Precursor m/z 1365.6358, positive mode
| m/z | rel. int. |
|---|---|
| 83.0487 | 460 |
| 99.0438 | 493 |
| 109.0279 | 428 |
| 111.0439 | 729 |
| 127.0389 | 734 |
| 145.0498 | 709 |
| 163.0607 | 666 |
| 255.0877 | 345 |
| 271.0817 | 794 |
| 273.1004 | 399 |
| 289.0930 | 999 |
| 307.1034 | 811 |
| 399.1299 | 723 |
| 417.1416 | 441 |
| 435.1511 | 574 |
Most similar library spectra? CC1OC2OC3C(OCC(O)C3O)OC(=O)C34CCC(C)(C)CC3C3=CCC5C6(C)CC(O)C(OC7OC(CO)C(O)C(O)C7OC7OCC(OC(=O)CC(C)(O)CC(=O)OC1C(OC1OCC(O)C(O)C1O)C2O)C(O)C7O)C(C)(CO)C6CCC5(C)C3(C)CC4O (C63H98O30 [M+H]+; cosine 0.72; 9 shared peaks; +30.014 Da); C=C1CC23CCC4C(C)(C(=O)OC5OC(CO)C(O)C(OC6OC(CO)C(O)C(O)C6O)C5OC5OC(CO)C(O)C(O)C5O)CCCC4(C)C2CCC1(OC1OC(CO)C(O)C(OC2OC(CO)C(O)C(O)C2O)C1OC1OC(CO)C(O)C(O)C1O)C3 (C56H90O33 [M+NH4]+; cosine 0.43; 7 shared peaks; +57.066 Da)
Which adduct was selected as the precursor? [M+H]+
State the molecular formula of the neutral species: C64H100O31
What's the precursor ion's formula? C64H101O31+
Which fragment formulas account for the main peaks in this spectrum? 163.0607 C6H11O5+, 145.0498 C6H9O4+, 127.0389 C6H7O3+
From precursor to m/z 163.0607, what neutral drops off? C58H90O26
Likely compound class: Lipids and lipid-like molecules > Prenol lipids
Biosynthetic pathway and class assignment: Terpenoids > Triterpenoids
Functional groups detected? lactone; alcohol; glycoside
Name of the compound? Tubeimoside III
Annotated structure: CC1OC2OC3C(OCC(O)C3O)OC(=O)C34CCC(C)(C)CC3C3=CCC5C6(C)CC(O)C(OC7OC(CO)C(O)C(O)C7OC7OC(COC(=O)CC(C)(O)CC(=O)OC1C(OC1OCC(O)C(O)C1O)C2O)C(O)C(O)C7O)C(C)(CO)C6CCC5(C)C3(C)CC4O
Instrument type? Orbitrap ID-X
CE: merged NCE 15/20/60
